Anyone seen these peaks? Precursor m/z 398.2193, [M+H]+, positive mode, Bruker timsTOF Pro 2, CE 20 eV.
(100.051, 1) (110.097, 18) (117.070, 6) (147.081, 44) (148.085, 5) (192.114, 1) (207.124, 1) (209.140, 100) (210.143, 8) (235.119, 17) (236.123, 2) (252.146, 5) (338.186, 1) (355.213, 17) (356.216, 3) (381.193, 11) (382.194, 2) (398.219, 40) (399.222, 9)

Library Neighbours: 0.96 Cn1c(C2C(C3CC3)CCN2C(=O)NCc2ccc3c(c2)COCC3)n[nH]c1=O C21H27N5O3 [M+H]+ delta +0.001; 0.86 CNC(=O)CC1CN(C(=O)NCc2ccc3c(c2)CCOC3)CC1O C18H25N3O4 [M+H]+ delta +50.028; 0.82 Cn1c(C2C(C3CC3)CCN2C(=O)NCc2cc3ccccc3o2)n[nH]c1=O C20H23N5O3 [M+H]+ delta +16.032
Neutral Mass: 397.2114
Candidate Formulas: C20H35Cl2F2N (+1.4 ppm), C21H27N5O3 (+1.6 ppm), C21H30ClF2N3 (+6.0 ppm); 55 CHNOPSFCl formulas within 10 ppm
Formula: C21H27N5O3
Fragments: 209.140 C10H17N4O+, 147.081 C10H11O+, 110.097 C7H12N+
Rdbe: 11
Smiles: Cn1c(C2C(C3CC3)CCN2C(=O)NCc2cccc3c2CCOC3)n[nH]c1=O
